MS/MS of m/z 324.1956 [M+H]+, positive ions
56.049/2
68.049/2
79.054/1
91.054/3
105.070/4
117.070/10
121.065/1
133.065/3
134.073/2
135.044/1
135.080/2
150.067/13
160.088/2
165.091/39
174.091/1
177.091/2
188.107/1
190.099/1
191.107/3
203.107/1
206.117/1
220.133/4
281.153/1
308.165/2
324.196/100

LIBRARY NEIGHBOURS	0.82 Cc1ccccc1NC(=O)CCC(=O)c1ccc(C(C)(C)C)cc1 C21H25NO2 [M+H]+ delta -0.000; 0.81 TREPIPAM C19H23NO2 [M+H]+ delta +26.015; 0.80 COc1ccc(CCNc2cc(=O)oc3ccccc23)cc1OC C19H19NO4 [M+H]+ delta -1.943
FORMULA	C21H25NO2
SMILES	COc1cc2c(cc1OC)C1CC(c3ccccc3)CCN1CC2
INSTRUMENT	Orbitrap ID-X
COLLISION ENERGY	stepped or merged NCE 20/45/60
